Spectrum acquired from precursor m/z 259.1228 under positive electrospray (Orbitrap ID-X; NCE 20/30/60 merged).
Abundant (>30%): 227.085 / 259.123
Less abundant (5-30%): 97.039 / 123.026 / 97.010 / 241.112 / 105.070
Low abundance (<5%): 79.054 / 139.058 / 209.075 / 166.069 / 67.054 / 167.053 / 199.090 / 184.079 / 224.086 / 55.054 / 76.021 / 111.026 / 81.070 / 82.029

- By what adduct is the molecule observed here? [M+H]+
- Enter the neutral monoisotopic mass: 258.1150
- Formula: C10H18N4O2S
- What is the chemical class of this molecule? Biotin and derivatives
- Structure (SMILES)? NNC(=O)CCCCC1SCC2NC(=O)NC21
